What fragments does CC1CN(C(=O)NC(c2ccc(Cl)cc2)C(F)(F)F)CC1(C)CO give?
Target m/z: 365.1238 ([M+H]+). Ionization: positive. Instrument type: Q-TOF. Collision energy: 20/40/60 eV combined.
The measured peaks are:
83.087 = 2 C6H11+
95.086 = 3 C7H11+
112.113 = 24 C7H14N+
130.124 = 39 C7H16NO+
143.007 = 15
156.103 = 14 C8H14NO2+
193.004 = 9
365.125 = 100 C16H21ClF3N2O2+
Ion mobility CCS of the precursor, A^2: 182.9
